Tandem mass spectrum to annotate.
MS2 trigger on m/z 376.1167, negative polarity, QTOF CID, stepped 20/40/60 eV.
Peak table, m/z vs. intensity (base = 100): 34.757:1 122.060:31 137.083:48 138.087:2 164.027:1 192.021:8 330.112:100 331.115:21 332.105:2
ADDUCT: [M+HCOO]-
NEUTRAL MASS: 331.1200
FRAGMENTS: 330.112 C16H17ClN5O-; 137.083 C6H9N4-
FORMULA: C16H18ClN5O
RDBE: 10
GROUPS: aniline nitrogen; urea; benzene ring; pyrimidine; aryl chloride
SMILES: c1(NC(=O)N2CCc3cc(Cl)ccc3C2)cnc(N(C)C)nc1
